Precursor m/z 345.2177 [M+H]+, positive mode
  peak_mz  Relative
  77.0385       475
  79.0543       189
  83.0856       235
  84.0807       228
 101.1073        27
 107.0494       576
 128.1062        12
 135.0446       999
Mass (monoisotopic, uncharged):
344.2100
Which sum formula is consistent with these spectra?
C20H28N2O3
Write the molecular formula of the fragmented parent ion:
C20H29N2O3+
Note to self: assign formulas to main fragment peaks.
135.0446 C8H7O2+, 107.0494 C7H7O+, 84.0807 C5H10N+, 83.0856 C6H11+, 77.0385 C6H5+
Precursor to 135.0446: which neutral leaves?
C12H22N2O
Translate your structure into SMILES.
Cc1ccc(O)c(C(=O)N2CCC(NC(=O)C3CCCCC3)CC2)c1
Which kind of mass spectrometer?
Bruker timsTOF Pro 2
Collision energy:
60 eV
Collision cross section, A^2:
186.7
